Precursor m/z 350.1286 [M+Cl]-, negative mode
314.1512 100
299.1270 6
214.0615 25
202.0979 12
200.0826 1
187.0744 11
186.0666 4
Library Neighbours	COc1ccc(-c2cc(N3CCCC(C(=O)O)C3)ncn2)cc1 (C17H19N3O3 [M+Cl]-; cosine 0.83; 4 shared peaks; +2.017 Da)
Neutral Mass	315.1583
Candidate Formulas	C11H27Cl2N5O (-0.2 ppm), C9H23ClFN7O2 (+2.0 ppm), C14H28ClF2NS (-2.2 ppm), C17H21N3O3 (+2.9 ppm), C11H23F2N3O5 (-4.4 ppm); 17 CHNOPSFCl formulas within 5 ppm
Formula	C17H21N3O3
Fragments	314.1512 C17H20N3O3-; 214.0615 C11H8N3O2-; 202.0979 C11H12N3O-
Smiles	N(C(=O)C1CCOCC1)c1cc(-c2cccc(OC)c2)nn1C
Instrument	Orbitrap ID-X
Collision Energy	merged NCE 15/20/60
